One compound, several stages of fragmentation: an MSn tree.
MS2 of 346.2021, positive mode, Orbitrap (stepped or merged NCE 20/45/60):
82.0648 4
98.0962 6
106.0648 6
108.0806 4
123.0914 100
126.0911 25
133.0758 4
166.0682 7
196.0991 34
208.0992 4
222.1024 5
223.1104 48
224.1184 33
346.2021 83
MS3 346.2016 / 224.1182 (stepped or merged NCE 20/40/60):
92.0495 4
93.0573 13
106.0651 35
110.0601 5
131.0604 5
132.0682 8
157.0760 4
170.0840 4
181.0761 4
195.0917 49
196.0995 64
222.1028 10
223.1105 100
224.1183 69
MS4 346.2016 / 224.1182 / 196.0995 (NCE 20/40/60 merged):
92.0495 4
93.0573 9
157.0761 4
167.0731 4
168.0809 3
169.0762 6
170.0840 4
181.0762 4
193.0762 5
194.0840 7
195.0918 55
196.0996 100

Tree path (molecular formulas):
C21H24N5+, minus C7H10N2 gives C14H14N3+, minus CH2N gives C13H12N2+
- Which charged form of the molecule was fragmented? [M+H]+
- Give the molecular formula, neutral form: C21H23N5
- Annotation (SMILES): c1cc(NC(C)c2cc(C)n(C)n2)ccc1-c1cn2cccc(C)c2n1
